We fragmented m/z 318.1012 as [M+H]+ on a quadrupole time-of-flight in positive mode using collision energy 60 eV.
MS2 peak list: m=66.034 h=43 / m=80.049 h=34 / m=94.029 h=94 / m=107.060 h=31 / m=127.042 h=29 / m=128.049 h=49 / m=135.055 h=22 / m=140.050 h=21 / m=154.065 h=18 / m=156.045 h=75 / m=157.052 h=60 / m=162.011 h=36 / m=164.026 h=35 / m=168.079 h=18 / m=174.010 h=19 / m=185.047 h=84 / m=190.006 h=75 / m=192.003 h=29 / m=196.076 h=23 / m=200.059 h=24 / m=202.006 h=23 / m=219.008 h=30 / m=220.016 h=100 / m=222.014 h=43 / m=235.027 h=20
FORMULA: C16H16ClN3O2
SMILES: Cc1ncc(C(=O)N2CC(C)Oc3c(Cl)cccc32)c(C)n1
NAME: 8-chloro-4-(2,4-dimethylpyrimidine-5-carbonyl)-2-methyl-3,4-dihydro-2H-1,4-benzoxazine
